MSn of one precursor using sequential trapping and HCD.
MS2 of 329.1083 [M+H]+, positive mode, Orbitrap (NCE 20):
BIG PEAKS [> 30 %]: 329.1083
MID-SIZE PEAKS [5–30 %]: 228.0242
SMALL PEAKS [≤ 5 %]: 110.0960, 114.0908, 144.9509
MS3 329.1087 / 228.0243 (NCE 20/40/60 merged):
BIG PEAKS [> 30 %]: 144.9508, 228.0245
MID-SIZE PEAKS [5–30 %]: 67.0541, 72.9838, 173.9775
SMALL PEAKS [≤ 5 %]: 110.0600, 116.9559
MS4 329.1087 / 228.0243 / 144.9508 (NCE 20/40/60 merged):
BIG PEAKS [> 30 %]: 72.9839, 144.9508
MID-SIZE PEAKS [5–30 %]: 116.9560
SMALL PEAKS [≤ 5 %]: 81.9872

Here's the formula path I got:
C15H22ClN2O2S+, minus C5H11NO gives C10H11ClNOS+, minus C5H9N gives C5H2ClOS+
{"formula": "C15H21ClN2O2S", "smiles": "COC1CCN(C2CCN(C(=O)c3ccc(Cl)s3)CC2)C1"}
